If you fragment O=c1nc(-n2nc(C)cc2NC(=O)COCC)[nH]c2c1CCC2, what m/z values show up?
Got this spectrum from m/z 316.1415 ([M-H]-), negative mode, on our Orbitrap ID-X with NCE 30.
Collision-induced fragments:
150.0660 (int. 4)
151.0500 (int. 26)
182.0920 (int. 2)
189.0767 (int. 12)
207.0867 (int. 3)
230.1030 (int. 100)
316.1393 (int. 32)
